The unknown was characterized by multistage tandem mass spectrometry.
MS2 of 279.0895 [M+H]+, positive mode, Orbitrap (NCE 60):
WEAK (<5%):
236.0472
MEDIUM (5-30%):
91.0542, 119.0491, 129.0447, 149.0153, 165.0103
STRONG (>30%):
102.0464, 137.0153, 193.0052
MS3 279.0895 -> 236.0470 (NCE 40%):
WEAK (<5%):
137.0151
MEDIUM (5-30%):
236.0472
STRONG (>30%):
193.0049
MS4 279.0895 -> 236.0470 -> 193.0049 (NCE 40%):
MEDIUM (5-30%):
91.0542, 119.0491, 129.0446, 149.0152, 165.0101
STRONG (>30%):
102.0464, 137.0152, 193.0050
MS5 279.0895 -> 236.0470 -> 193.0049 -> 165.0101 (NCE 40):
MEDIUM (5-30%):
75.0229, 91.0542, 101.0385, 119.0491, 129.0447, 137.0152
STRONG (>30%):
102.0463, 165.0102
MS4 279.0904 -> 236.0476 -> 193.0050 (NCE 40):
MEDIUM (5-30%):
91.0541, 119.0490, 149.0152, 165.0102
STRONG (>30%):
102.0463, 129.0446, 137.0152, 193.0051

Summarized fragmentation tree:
C14H16ClN2O2+ -(C2H5N)-> C12H11ClNO2+ -(C2H5N)-> C10H6ClO2+ -(CO)-> C9H6ClO+
Top-ranked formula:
C14H15ClN2O2
Structure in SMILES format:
Cc1c(C(=O)N2CCNCC2)oc2c(Cl)cccc12
